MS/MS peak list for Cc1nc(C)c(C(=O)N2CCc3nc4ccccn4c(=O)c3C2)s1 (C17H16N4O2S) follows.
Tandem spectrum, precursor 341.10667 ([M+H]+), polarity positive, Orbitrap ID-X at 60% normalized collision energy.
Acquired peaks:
S [30-100%]:
112.02142 [C5H6NS+] 131.06032 [C8H7N2+] 140.01643 [C6H6NOS+] 157.07612 [C10H9N2+] 173.07118 [C10H9N2O+]
M [5-30%]:
70.99481 96.04423 119.06028 [C7H7N2+] 145.07611 [C9H9N2+] 156.06817 [C10H8N2+] 185.07113 [C11H9N2O+]
W [0-5%]:
78.03391
